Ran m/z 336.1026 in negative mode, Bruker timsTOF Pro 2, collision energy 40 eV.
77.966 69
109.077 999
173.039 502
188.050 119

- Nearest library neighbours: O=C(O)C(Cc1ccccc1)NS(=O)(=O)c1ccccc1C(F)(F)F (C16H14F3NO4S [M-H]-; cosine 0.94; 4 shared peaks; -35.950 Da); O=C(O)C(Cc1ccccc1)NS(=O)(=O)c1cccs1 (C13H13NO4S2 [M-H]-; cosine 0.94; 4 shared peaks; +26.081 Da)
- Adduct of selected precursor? [M-H]-
- Provide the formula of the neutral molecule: C15H19N3O4S
- Substructure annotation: carboxylic acid, sulfonamide, benzene ring, pyrazole
- Tentative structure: CC(C)n1cc(S(=O)(=O)NC(Cc2ccccc2)C(=O)O)cn1
